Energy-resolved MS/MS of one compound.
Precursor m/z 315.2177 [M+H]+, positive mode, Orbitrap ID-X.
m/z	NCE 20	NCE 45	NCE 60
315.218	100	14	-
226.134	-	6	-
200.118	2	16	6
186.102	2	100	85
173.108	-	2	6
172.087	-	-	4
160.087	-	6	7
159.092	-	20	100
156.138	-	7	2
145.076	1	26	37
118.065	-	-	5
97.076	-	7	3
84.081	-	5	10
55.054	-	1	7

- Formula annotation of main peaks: 200.118 C12H14N3+, 186.102 C11H12N3+, 145.076 C9H9N2+, 84.081 C5H10N+
- Formula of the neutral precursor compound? C18H26N4O
- Structure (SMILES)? Cc1ccc2ncnc(N3CCN(CC(C)(C)O)CC3C)c2c1
